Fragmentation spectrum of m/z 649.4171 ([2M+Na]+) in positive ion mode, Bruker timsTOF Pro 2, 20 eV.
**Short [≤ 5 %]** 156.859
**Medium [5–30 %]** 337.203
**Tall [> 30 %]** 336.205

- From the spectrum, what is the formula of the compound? C19H27N3O
